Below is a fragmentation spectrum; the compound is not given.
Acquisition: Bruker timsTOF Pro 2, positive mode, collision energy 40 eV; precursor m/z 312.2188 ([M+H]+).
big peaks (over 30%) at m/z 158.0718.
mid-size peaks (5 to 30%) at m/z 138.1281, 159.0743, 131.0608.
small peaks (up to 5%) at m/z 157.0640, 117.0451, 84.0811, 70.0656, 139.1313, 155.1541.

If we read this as [M+H]+, the neutral should be 312.2188 - 1.0073 = 311.2115 Da.
Only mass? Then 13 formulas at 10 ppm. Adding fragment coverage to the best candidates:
C18H25N5 +1.7 ppm, 91%
C17H30ClN3 -4.2 ppm, 22%
C17H29NO4 +6.0 ppm, 22%
C15H29N5S -9.1 ppm, 22%
Scoring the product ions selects C18H25N5 (mass error +1.7 ppm, RDBE 9).
Given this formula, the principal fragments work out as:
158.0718 C9H8N3+, loss of C9H18N2
157.0640 C9H7N3+, loss of C9H19N2
138.1281 C9H16N+, loss of C9H10N4
131.0608 C8H7N2+, loss of C10H19N3
117.0451 C7H5N2+, loss of C11H21N3
Annotated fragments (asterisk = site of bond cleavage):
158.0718 *C(c1cccnc1)c1ncc[nH]1
157.0640 *C(c1cccnc1)c1ncc[nH]1
138.1281 *C1CC(N2CCCCC2)C1
Final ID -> c1cncc(C(NC2CC(N3CCCCC3)C2)c2ncc[nH]2)c1 | C18H25N5
